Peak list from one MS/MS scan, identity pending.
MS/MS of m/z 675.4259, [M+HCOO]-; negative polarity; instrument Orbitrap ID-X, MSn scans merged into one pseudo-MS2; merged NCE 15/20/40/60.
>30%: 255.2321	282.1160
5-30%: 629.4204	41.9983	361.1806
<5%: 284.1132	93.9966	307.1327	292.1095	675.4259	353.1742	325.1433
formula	C38H59FO6
smiles	CCCCCCCCCCCCCCCC(=O)OCC(=O)C1(O)C(C)CC2C3CCC4=CC(=O)C=CC4(C)C3(F)C(O)CC21C
name	dexamethasone palmitate
